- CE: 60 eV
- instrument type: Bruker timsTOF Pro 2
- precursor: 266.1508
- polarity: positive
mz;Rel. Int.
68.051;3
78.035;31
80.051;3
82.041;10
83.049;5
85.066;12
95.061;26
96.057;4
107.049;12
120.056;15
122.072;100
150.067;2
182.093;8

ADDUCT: [M+H]+
FORMULA: C13H19N3O3
GROUPS: ester, methoxy
SMILES: C1COC(C)(c2nnc3n2CCC(C(=O)OC)C3)C1
